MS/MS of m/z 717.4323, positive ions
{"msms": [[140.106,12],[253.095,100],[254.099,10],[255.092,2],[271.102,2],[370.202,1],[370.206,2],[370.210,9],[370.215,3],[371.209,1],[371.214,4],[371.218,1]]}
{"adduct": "[2M+Na]+", "neutral_mass": "347.2209", "formula": "C19H29N3O3", "groups": "amide; alcohol; urea; benzene ring; piperidine", "smiles": "CC(C)C(C)(CO)NC(=O)NC1CCN(C(=O)c2ccccc2)CC1", "instrument": "Bruker timsTOF Pro 2", "collision_energy": "60 eV", "ccs": "266.4"}
